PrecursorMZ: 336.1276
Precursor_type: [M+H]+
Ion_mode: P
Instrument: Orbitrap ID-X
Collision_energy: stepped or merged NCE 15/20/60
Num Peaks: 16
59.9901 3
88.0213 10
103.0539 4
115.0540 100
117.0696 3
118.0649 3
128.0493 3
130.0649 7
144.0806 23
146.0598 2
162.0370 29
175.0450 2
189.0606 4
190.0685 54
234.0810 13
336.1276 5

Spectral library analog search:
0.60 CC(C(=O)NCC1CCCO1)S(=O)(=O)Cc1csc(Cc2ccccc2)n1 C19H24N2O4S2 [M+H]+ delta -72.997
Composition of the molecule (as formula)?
C18H17N5S
Which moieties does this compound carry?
secondary amine, thioether, benzene ring, alkyne
Proposed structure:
c1ccccc1C#CCNCCSc1nnnn1-c1ccccc1
